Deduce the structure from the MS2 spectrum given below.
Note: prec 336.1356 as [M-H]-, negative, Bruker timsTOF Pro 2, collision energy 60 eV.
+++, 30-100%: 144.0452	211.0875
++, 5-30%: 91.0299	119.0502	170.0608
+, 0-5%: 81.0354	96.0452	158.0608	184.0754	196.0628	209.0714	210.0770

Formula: C19H19N3O3
Smiles: O=C1CCCC(C(=O)Nc2cccc(-c3ccc4c(c3)CCO4)n2)N1
Name: (2R)-N-[6-(2,3-dihydro-1-benzofuran-5-yl)pyridin-2-yl]-6-oxopiperidine-2-carboxamide
